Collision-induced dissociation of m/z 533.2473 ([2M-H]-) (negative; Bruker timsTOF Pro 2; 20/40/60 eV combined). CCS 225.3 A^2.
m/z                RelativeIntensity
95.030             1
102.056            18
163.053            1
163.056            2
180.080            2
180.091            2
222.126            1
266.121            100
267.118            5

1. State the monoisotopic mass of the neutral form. 267.1271
2. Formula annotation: C14H18FNO3
3. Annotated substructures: carboxylic acid, amide, benzene ring, aryl fluoride
4. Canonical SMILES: CC(CC(=O)NCCCC(=O)O)c1ccc(F)cc1
5. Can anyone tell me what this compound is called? 4-[3-(4-fluorophenyl)butanamido]butanoic acid
